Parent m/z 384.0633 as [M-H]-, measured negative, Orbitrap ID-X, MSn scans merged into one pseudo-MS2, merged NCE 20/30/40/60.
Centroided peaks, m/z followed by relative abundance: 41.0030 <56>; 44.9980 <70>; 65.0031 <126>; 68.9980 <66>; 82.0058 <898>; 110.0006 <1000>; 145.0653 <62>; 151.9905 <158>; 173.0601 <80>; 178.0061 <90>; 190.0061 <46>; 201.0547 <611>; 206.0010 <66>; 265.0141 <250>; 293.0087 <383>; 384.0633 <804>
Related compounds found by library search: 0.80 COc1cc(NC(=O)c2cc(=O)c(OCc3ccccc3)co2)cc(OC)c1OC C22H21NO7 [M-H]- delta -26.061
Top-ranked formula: C20H16ClNO5
Which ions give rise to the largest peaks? 293.0087 C13H8ClNO5-; 201.0547 C12H9O3-; 151.9905 C7H3ClNO-
Notes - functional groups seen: amide, methoxy, benzene ring, aryl chloride
Proposed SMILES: COc1ccc(Cl)cc1NC(=O)c1cc(=O)c(OCc2ccccc2)co1
So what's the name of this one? 5-(benzyloxy)-N-(5-chloro-2-methoxyphenyl)-4-oxo-4H-pyran-2-carboxamide
